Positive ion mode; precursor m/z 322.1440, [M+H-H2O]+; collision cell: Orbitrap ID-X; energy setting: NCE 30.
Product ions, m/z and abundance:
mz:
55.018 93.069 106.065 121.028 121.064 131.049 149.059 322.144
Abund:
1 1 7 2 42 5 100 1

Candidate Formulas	C20H21NO4 (+0.7 ppm), C18H23F2NOS (+1.3 ppm), C12H25N3O6S (+2.6 ppm), C13H18F5N5 (-2.8 ppm); 21 CHNOPSFCl formulas within 5 ppm
Formula	C20H21NO4
Fragments	149.059 C9H9O2+; 131.049 C9H7O+; 121.064 C8H9O+; 106.065 C7H8N+
Groups	amide, alcohol, benzene ring, furan
Smiles	CCOc1ccccc1C(=O)NCC(C)(O)c1cc2ccccc2o1
